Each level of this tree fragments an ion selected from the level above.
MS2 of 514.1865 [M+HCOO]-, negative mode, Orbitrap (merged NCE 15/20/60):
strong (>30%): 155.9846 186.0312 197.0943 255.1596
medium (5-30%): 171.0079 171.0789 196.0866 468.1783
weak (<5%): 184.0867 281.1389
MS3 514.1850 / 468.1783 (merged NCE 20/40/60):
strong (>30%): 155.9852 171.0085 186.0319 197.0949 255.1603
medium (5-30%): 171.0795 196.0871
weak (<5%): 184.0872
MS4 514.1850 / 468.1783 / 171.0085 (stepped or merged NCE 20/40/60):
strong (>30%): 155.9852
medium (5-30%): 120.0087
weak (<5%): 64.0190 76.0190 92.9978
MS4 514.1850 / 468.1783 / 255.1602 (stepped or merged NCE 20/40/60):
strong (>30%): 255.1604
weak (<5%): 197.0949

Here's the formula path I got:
C25H29ClN5O5-, minus CH2O2 gives C24H27ClN5O3-
Question: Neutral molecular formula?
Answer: C24H28ClN5O3
Question: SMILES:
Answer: O(C)c1cc(OC)c(NC(=O)Nc2ccc3nc(N4CCN(C)CC4)cc(C)c3c2)cc1Cl
Question: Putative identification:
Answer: 1-(5-chloro-2,4-dimethoxyphenyl)-3-[4-methyl-2-(4-methylpiperazin-1-yl)quinolin-6-yl]urea
